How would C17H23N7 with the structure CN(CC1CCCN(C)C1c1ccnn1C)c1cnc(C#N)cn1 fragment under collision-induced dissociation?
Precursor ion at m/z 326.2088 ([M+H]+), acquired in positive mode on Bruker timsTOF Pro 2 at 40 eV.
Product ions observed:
m/z;rel. int.;annotation
95.061;57;C5H7N2+
96.081;24;C6H10N+
97.089;44;C6H11N+
106.041;52;C5H4N3+
110.097;60;C7H12N+
120.056;55;C6H6N3+
135.092;31;C8H11N2+
147.067;1000;C7H7N4+
192.151;30;C11H18N3+
CCS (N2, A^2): 183.7
